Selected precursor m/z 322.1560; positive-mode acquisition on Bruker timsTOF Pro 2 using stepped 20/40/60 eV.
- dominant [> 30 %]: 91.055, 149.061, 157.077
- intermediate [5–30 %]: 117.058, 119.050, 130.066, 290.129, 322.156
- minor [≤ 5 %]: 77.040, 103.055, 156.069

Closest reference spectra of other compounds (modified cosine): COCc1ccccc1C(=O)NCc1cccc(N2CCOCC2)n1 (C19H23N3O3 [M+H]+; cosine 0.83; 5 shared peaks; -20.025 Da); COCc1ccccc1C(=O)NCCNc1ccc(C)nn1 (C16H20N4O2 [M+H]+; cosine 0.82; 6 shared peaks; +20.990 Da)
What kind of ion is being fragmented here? [M+H]+
What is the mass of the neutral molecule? 321.1477
Chemical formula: C19H19N3O2
2D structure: COCc1ccccc1C(=O)NCc1ccccc1-n1cccn1
